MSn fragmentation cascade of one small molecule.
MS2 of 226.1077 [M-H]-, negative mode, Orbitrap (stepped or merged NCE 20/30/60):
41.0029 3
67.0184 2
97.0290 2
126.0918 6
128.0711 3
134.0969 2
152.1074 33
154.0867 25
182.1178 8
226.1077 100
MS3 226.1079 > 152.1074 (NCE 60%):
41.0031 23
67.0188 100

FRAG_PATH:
C11H16NO4- -(C2H2O3)-> C9H14NO-
1. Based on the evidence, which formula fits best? C11H17NO4
2. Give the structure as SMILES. C(=O)(O)C1CCCCN1C(=O)C1CCCO1
